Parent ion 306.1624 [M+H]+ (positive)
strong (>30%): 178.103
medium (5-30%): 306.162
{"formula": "C16H20FN3O2", "name": "4-[2-(8-fluoro-5-methyl-1,2,3,4-tetrahydroquinolin-1-yl)acetyl]piperazin-2-one", "smiles": "Cc1ccc(F)c2c1CCCN2CC(=O)N1CCNC(=O)C1", "instrument": "Bruker timsTOF Pro 2", "collision_energy": "20 eV"}
